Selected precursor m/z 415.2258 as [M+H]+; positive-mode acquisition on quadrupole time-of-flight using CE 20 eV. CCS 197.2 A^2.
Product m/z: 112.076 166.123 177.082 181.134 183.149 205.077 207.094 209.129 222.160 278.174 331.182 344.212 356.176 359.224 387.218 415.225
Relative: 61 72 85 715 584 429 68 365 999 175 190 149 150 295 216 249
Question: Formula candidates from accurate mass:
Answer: C21H27FN6O2 (+1.4 ppm), C14H35N6O4PS (+1.7 ppm), C13H34N8O3S2 (-2.4 ppm), C21H32F2N2O2S (+7.9 ppm), C23H36F2S2 (-10.0 ppm); 89 CHNOPSFCl formulas within 10 ppm
Question: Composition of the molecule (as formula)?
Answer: C21H27FN6O2
Question: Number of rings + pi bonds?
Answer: 11
Question: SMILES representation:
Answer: Cc1nnnn1C(Cc1ccc(F)cc1)C(=O)N1CCC(C(=O)N2CCCC2)CC1
